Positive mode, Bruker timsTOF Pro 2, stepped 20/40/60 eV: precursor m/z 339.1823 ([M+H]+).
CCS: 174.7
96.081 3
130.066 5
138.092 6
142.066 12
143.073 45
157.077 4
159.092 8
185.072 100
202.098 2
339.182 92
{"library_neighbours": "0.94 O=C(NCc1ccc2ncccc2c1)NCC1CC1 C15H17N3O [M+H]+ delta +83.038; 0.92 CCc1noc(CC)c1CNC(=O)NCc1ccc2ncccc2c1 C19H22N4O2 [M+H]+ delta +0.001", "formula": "C19H22N4O2", "fragments": "185.072 C11H9N2O+, 159.092 C10H11N2+, 157.077 C10H9N2+, 143.073 C10H9N+, 142.066 C10H8N+, 138.092 C8H12NO+, 130.066 C9H8N+, 96.081 C6H10N+", "smiles": "CCC(NC(=O)NCc1ccc2ncccc2c1)c1c(C)noc1C"}
